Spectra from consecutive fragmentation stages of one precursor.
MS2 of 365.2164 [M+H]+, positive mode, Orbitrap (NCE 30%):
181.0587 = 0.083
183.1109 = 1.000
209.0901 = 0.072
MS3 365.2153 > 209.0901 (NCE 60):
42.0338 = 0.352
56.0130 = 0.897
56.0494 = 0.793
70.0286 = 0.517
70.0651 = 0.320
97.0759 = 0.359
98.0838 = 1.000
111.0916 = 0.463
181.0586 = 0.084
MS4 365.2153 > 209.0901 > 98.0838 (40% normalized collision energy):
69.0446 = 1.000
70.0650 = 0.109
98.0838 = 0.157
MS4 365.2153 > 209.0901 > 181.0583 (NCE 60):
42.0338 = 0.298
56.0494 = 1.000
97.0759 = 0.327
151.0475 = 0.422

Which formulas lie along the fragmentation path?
C16H28F3N4O2+ -(C8H16N2O)-> C8H12F3N2O+ -(C3H2F3O)-> C5H10N2+
C16H28F3N4O2+ -(C8H16N2O)-> C8H12F3N2O+ -(C2H4)-> C6H8F3N2O+
1. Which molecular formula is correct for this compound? C16H27F3N4O2
2. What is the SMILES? CC(=O)N1CCC(CNC(=O)N2CCCN(CC(F)(F)F)CC2)CC1
